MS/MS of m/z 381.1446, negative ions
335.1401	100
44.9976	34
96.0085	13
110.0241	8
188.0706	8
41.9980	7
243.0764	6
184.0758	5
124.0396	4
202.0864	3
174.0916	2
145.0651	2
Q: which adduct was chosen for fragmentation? [M+HCOO]-
Monoisotopic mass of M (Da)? 336.1474
Molecular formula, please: C20H20N2O3
So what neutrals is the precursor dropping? CH2O2 (formic acid from the adduct) to 335.1401
Are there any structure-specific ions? 41.9980 = cyanate
Propose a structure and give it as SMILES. Cc1cccc(NC(=O)CN2C(=O)C3C4C=CC(C5CC45)C3C2=O)c1
Which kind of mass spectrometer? Orbitrap ID-X
Collision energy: merged NCE 15/20/60
